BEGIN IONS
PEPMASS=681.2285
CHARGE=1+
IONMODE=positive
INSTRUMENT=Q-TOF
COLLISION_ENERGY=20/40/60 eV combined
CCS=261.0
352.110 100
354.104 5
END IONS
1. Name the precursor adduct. [2M+Na]+
2. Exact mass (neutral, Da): 329.1198
3. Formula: C17H19N3O2S
